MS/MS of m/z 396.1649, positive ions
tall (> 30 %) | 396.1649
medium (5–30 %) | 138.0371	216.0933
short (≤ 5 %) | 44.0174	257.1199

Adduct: [M+H]+
Neutral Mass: 395.1580
Candidate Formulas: C21H22FN5S (-0.9 ppm), C16H25F3N3O3P (-2.4 ppm), C20H29NO3S2 (-3.2 ppm), C16H25N7OS2 (+3.6 ppm); 51 CHNOPSFCl formulas within 5 ppm
Formula: C21H22FN5S
Precursor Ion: C21H23FN5S+
Fragments: 216.0933 C12H11FN3+; 138.0371 C7H8NS+
Smiles: C1CN(c2ncnc(-c3ccccc3)c2F)CCN1Cc1csc(C2CC2)n1
Instrument: Orbitrap ID-X
Collision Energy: 20% (normalized)
